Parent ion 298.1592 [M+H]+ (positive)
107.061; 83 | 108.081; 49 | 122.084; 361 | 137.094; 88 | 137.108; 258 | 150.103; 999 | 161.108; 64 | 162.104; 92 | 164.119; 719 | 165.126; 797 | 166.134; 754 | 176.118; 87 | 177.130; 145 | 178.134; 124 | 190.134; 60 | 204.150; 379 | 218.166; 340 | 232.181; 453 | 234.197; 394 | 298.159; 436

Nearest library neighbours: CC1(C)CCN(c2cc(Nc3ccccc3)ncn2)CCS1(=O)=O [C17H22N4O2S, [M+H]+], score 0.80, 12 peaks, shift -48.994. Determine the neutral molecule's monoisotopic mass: 297.1511. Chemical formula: C14H23N3O2S. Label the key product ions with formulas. 234.197 C14H24N3+, 232.181 C14H22N3+, 166.134 C9H16N3+, 164.119 C9H14N3+, 150.103 C8H12N3+. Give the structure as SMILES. CCc1cc(N2CCC(C)(C)S(=O)(=O)CC2)nc(C)n1. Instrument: Bruker timsTOF Pro 2. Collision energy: 40 eV. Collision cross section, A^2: 170.0.
